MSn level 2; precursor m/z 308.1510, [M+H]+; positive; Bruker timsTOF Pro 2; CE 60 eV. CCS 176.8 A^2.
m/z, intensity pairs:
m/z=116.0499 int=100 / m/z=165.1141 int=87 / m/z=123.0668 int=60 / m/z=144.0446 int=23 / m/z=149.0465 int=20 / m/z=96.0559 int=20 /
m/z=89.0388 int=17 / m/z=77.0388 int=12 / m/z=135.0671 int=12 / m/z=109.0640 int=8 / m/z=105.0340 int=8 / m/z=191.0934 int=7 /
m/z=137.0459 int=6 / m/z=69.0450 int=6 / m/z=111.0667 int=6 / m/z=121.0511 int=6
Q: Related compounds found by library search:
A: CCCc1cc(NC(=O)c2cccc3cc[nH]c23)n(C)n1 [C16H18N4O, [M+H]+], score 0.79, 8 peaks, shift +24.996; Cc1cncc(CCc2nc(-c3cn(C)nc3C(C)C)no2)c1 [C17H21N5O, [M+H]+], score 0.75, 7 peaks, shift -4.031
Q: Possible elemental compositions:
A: C11H22ClF4N3 (-0.4 ppm), C17H17N5O (+1.3 ppm), C15H22N3O2P (-4.0 ppm), C13H25NO5S (-5.3 ppm), C11H19F2N5O3 (-6.1 ppm); 25 CHNOPSFCl formulas within 10 ppm
Q: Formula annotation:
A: C17H17N5O
Q: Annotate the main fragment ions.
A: 165.1141 C8H13N4+, 149.0465 C6H5N4O+, 144.0446 C9H6NO+, 135.0671 C6H7N4+, 123.0668 C5H7N4+, 116.0499 C8H6N+, 96.0559 C4H6N3+, 77.0388 C6H5+
Q: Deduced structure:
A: n1cnc(N2CCCC2)c(NC(=O)c2cccc3cc[nH]c23)c1
